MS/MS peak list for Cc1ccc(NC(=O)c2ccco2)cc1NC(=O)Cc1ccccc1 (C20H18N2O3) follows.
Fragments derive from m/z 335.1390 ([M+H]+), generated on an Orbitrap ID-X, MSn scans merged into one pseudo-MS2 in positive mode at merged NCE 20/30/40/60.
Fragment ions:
medium: m/z 77.0384, 79.0415, 79.0541, 105.0446, 106.0650, 157.0758, 335.1393
tall: m/z 65.0385, 91.0541, 95.0127, 106.0524, 134.0473, 149.0708, 185.0708, 217.0972, 267.1128
